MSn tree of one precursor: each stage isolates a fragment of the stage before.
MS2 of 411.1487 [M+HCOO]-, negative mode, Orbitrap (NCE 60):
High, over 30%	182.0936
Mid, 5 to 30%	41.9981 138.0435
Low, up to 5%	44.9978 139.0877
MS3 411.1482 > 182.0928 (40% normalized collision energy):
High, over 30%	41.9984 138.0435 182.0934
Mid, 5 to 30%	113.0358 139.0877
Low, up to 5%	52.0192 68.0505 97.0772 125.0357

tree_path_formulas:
C18H21F2N4O5- -(C10H9F2NO3)-> C8H12N3O2-
1. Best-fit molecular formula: C17H20F2N4O3
2. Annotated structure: CC(NC(=O)N1CCC2(CC1)NC(=O)N(C)C2=O)c1cccc(F)c1F
